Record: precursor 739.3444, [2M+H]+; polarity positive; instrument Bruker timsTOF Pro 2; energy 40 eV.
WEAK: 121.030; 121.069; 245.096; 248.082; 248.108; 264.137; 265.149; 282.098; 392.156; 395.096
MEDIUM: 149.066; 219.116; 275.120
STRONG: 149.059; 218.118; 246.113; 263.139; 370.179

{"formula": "C20H23N3O4", "fragments": "263.139 C14H19N2O3+, 246.113 C14H16NO3+, 218.118 C13H16NO2+, 149.059 C9H9O2+, 121.030 C7H5O2+", "smiles": "CCOc1ccccc1C(=O)N1CCCC1C(=O)NCc1ccc(O)nc1"}
